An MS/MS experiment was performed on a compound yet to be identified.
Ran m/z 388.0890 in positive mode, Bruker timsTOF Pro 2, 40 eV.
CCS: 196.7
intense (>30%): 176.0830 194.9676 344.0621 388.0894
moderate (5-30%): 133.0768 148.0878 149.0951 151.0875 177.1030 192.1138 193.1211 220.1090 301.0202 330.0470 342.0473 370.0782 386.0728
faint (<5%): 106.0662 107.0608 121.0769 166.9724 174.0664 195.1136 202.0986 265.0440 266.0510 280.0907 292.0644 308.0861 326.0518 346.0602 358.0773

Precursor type [M+H]+; M(neutral) = 388.0890 - 1.0073 = 387.0817 Da.
Accurate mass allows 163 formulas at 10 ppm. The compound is C19H18ClN3O2S (+2.3 ppm, 12 rings plus double bonds).
Assigned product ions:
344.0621 C17H15ClN3OS+, loss of C2H4O
342.0473 C17H13ClN3OS+, loss of C2H6O
301.0202 C15H10ClN2OS+, loss of morpholine (C4H9NO)
194.9676 C9H4ClOS+, loss of C10H15N3O
192.1138 C10H14N3O+, loss of C9H5ClOS
148.0878 C8H10N3+, loss of C11H9ClO2S
133.0768 C8H9N2+, loss of C11H10ClNO2S
Result: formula C19H18ClN3O2S, SMILES c1(C(=O)Nc2ccc(N3CCOCC3)nc2C)sc2ccccc2c1Cl
